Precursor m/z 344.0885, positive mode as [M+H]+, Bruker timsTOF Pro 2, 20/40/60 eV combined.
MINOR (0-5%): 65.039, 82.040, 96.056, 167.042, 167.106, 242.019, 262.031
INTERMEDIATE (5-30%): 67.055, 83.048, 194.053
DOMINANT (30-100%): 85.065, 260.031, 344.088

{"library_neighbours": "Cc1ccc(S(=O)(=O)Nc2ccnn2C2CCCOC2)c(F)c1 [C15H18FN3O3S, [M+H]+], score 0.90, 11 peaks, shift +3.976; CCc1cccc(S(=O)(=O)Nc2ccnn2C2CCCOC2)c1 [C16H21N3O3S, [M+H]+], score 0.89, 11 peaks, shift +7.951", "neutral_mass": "343.0802", "formula": "C14H15F2N3O3S", "precursor_ion": "C14H16F2N3O3S+", "fragments": "260.031 C9H8F2N3O2S+, 85.065 C5H9O+, 83.048 C5H7O+, 67.055 C5H7+", "smiles": "O=S(=O)(Nc1ccnn1C1CCCOC1)c1cc(F)cc(F)c1"}
